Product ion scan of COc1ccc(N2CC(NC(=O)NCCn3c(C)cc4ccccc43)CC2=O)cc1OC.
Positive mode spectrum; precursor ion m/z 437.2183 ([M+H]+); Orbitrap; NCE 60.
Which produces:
87.0549	40
132.0804	16
158.0961	17
160.0754	15
189.0783	22
192.1018	31
220.0969	100
